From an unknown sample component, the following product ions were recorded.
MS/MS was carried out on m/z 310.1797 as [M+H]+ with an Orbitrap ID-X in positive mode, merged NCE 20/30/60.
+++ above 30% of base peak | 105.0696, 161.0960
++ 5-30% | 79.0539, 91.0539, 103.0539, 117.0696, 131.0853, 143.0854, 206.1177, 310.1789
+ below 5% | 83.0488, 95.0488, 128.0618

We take [M+H]+, so the intact neutral weighs 310.1797 - 1.0073 = 309.1724 Da.
Formula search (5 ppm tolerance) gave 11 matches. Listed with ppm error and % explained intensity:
C15H24ClN5 +1.3 ppm, 90%
C20H23NO2 -1.5 ppm, 100%
C13H20FN7O +3.5 ppm, 91%
C13H23N7S -3.7 ppm, 72%
Since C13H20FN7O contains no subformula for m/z 206.1177, and C20H23NO2 yields C12H16NO2+, the latter is preferred.
Looks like C20H23NO2 is the answer: fragments fit, -1.5 ppm, RDBE 10.
Proposed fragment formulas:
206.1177 C12H16NO2+, loss of C8H8
161.0960 C11H13O+, loss of C9H11NO
131.0853 C10H11+, loss of C10H13NO2
105.0696 C8H9+, loss of C12H15NO2
91.0539 C7H7+, loss of C13H17NO2; benzyl/tropylium
Q: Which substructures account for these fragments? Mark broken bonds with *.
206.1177 *NC(=O)C1(c2ccccc2)CCOCC1
161.0960 *C1(c2ccccc2)CCOCC1
105.0696 *C(C)c1ccccc1
91.0539 *C(*)c1ccccc1
Assigned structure CC(NC(=O)C1(c2ccccc2)CCOCC1)c1ccccc1; molecular formula C20H23NO2.
Isomers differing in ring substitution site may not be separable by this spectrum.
